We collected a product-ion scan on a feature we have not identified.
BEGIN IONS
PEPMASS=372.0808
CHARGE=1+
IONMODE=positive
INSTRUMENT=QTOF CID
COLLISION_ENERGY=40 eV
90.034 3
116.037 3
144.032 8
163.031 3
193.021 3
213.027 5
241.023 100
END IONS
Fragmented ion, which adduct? [M+H]+. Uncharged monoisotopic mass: 371.0729. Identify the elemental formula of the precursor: C15H13F3N3O5+. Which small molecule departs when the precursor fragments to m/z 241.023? C5H9NO3. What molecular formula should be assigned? C15H12F3N3O5. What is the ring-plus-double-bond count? 10. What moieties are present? carboxylic acid, amide, benzene ring, morpholine, trifluoromethyl. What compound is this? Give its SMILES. O=C(O)C1CN(C(=O)c2ccc(-c3noc(C(F)(F)F)n3)cc2)CCO1.
